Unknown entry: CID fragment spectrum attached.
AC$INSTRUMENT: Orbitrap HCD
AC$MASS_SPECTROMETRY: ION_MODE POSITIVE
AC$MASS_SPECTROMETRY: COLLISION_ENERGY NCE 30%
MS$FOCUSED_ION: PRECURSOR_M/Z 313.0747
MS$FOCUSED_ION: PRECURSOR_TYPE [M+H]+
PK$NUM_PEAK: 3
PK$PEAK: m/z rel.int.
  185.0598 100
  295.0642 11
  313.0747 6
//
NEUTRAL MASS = 312.0666
NEUTRAL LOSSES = H2O (water) to 295.0642
FORMULA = C17H13ClN2O2
RDBE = 12
SMILES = COc1cc2ccccc2cc1C(=O)Nc1ccc(Cl)cn1
NAME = N-(5-chloropyridin-2-yl)-3-methoxynaphthalene-2-carboxamide
